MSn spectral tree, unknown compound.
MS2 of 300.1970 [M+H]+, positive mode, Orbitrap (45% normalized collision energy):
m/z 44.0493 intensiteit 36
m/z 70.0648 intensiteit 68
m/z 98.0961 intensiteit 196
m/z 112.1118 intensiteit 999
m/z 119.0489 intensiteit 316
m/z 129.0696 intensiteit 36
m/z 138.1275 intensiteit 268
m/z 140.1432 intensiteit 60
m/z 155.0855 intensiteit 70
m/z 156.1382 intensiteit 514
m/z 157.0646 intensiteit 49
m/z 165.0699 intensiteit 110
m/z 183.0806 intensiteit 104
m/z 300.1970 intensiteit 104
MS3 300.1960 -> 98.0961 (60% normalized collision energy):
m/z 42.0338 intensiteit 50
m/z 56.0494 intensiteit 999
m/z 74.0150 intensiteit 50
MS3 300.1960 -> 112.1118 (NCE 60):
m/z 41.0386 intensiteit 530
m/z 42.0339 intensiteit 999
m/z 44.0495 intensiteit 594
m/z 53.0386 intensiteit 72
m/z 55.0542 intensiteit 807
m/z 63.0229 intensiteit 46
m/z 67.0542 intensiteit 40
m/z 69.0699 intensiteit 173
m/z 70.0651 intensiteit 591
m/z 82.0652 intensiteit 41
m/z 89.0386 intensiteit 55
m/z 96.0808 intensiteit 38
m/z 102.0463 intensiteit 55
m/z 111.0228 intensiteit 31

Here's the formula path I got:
C19H26NO2+ -(C13H14O2)-> C6H12N+
C19H26NO2+ -(C12H12O2)-> C7H14N+
Anyone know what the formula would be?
C19H25NO2
Assigned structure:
CC1CCN(CC(O)COc2ccc3ccccc3c2)CC1
